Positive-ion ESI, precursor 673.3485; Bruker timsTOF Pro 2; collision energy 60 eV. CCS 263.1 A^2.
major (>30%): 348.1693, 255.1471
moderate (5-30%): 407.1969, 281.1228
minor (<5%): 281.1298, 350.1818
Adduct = [2M+Na]+
Neutral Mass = 325.1790
Precursor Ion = C38H46N6NaO4+
Fragments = 348.1693 C19H23N3NaO2+, 255.1471 C14H20N2NaO+
Formula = C19H23N3O2
Groups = amide, benzene ring, piperidine
Smiles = O=C(NCC(=O)N1CCC(Cc2ccccc2)CC1)c1ccc[nH]1
